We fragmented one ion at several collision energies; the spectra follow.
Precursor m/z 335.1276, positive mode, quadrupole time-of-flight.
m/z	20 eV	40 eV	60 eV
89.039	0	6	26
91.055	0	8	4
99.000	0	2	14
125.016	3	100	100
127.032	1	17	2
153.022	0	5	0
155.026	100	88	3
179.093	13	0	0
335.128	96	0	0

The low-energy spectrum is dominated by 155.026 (C8H8ClO+), the high-energy spectrum by 125.016 (C7H6Cl+).
Q: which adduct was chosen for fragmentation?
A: [M+H]+
Q: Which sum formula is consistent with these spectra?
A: C16H19ClN4O2
Q: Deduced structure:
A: c1(Cl)ccc(OC)c(CN2CCN(C(=O)c3cc[nH]n3)CC2)c1
